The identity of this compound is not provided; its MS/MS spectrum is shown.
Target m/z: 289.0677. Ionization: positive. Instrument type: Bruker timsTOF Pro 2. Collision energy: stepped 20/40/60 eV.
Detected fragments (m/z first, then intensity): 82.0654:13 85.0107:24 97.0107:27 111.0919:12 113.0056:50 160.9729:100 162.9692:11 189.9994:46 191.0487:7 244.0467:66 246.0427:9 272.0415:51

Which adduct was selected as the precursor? [M+H]+
Formula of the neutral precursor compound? C11H16N2O3S2
Translate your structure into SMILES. Cc1ccc(S(=O)(=O)N2CCC(C(N)=O)CC2)s1
